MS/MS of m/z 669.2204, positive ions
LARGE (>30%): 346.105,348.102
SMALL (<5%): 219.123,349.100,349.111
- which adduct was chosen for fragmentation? [2M+Na]+
- Neutral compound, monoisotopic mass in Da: 323.1149
- Elemental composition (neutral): C14H18ClN5O2
- Tentative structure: O=C(NC1CCCCC1n1cc(CO)nn1)c1cc(Cl)c[nH]1
- Compound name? 4-chloro-N-[(1S,2R)-2-[4-(hydroxymethyl)-1H-1,2,3-triazol-1-yl]cyclohexyl]-1H-pyrrole-2-carboxamide
- Instrument: Bruker timsTOF Pro 2
- Which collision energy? 40 eV
- CCS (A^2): 247.3
